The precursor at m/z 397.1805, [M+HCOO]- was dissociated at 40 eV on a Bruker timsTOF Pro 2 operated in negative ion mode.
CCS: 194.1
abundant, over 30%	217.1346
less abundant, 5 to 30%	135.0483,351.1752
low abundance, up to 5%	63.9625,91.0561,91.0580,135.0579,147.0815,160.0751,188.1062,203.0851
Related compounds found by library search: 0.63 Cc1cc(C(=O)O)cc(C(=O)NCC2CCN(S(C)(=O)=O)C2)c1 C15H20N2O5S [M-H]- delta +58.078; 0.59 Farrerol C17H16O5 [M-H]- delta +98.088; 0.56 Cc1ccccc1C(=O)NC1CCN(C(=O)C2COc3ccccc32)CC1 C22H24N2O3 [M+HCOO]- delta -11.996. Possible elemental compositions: C18H28N2O3S (+0.7 ppm), C10H24N8O6 (+1.2 ppm), C14H27F2N4O2P (-4.7 ppm), C13H26F2N6OS (-9.6 ppm); 45 CHNOPSFCl formulas within 10 ppm. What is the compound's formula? C18H28N2O3S. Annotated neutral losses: CH2O2 (formic acid from the adduct) to 351.1752. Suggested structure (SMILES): C(=O)(NC1CCN(S(=O)(=O)CC(C)(C)C)CC1)c1ccccc1C.
